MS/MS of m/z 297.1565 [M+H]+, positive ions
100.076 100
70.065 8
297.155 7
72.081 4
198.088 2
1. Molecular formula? C13H20N4O4
2. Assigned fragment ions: 100.076 C5H10NO+, 72.081 C4H10N+, 70.065 C4H8N+
3. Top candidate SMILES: O=C(C1COCCN1C)N1CC(OCc2nc(C)no2)C1
4. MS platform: Bruker timsTOF Pro 2
5. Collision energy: 20/40/60 eV combined
6. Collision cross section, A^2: 168.2
